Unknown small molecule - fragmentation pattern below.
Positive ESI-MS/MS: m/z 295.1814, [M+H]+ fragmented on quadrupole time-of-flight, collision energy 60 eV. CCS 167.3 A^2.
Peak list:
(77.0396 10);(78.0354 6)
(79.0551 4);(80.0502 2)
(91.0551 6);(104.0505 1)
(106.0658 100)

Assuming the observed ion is [M+H]+, M is 295.1814 - 1.0073 = 294.1741 Da.
Taking C19H22N2O from the 14 candidates at 10 ppm (+3.1 ppm error, RDBE 10).
With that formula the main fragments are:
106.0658 C7H8N+, loss of C12H15NO
91.0551 C7H7+, loss of C12H16N2O; benzyl/tropylium
79.0551 C6H7+, loss of C13H16N2O
78.0354 C5H4N+, loss of C14H19NO
77.0396 C6H5+, loss of C13H18N2O; phenyl
Fragmentation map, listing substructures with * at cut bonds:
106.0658 *CCc1ccncc1
91.0551 *Cc1ccccc1
79.0551 *c1ccccc1
78.0354 *c1ccncc1
Confirmed: O=C(NCCc1ccncc1)C1(Cc2ccccc2)CCC1 (C19H22N2O).
